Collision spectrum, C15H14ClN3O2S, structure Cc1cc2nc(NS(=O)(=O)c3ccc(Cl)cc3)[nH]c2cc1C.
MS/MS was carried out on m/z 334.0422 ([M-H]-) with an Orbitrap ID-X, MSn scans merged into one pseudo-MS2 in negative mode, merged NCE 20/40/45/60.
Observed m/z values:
# <5%
234.1035
# 5-30%
63.9623 [O2S-]	126.9956
# >30%
111.0007 [C6H4Cl-]	174.9624 [C6H4ClO2S-]	270.0803	334.0423 [C15H13ClN3O2S-]
